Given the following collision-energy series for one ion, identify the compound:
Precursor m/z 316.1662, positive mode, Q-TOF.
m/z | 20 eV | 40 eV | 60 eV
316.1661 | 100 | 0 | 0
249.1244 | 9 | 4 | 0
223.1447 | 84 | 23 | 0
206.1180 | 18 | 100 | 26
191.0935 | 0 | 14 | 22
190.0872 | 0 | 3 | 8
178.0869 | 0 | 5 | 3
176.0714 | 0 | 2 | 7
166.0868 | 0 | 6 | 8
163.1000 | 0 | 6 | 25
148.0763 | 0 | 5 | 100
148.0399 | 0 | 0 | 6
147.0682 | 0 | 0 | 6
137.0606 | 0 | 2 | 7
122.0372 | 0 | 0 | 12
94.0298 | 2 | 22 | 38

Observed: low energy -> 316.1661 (C17H22N3O3+) base peak; high energy -> 148.0763 (C9H10NO+) base peak.
ADDUCT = [M+H]+
FORMULA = C17H21N3O3
SMILES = COc1cc(OC)cc(N2CCC(NC(=O)c3ccc[nH]3)C2)c1
